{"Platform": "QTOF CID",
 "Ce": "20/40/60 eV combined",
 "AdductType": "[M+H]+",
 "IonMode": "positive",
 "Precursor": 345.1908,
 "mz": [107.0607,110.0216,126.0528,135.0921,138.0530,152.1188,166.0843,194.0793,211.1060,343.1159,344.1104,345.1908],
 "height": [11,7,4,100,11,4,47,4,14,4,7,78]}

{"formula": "C16H23F3N4O", "smiles": "O=C(NCc1[nH]nc2c1CCCC2)C1CCCN(CC(F)(F)F)C1"}
